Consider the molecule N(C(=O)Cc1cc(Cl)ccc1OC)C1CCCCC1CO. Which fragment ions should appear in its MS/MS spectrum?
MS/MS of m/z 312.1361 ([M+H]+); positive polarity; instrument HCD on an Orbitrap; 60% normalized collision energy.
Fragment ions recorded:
{"mzs": [55.0540, 67.0539, 89.0383, 91.0540, 93.0696, 95.0853, 109.0646, 112.1118, 125.0151, 127.0307, 130.1225, 141.0101, 143.0258, 153.0213, 155.0258], "intensities": [7, 28, 5, 12, 6, 67, 3, 8, 100, 22, 4, 9, 14, 14, 86], "ion": ["C4H7+", "C5H7+", "C7H5+", "C7H7+", "C7H9+", "C7H11+", "C7H9O+", "C7H14N+", "C7H6Cl+", "C7H8Cl+", "C7H16NO+", "C7H6ClO+", "C7H8ClO+", "", "C8H8ClO+"]}
